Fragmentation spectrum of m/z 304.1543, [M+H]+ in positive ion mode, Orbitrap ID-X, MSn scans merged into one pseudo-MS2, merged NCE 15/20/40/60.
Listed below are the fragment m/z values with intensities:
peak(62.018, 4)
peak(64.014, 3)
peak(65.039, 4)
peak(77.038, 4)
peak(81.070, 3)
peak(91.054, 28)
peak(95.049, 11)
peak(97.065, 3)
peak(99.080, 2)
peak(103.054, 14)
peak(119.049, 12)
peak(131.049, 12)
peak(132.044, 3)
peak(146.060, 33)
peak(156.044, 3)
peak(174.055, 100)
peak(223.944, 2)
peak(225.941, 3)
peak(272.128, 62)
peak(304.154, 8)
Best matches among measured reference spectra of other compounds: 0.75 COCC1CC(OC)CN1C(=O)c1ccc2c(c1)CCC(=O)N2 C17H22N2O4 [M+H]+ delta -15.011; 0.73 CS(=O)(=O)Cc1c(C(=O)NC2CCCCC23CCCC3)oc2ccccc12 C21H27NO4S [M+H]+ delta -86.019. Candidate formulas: C17H21NO4 (-0.1 ppm), C8H23FN5O4P (-0.5 ppm), C10H18F5N5 (-4.0 ppm); 14 CHNOPSFCl formulas within 5 ppm. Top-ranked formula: C17H21NO4. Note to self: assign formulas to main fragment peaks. 272.128 C16H18NO3+; 174.055 C10H8NO2+; 146.060 C9H8NO+; 131.049 C9H7O+; 119.049 C8H7O+; 103.054 C8H7+; 95.049 C6H7O+; 91.054 C7H7+. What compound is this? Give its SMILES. COCc1c(C(=O)NC2(C)CCOCC2)oc2ccccc12.
